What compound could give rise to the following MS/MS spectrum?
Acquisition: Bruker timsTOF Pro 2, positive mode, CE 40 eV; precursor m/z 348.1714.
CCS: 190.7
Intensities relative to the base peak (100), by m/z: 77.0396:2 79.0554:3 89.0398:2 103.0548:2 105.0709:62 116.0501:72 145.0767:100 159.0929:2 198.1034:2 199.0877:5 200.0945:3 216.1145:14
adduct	[M+H]+
formula	C21H21N3O2
smiles	C1CN(Cc2ccc(C#N)cc2)C(=O)C1NC(=O)Cc1ccccc1C
